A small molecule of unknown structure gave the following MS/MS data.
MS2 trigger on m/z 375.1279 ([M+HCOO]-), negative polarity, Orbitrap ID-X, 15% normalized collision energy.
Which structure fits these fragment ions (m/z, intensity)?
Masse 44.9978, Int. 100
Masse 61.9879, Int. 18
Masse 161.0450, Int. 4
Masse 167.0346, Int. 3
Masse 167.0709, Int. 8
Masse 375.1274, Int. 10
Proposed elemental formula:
C15H22O8
Proposed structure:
COc1cc(CCO)ccc1OC1OC(CO)C(O)C(O)C1O
Structure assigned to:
Homovanillyl alcohol 4-O-glucoside
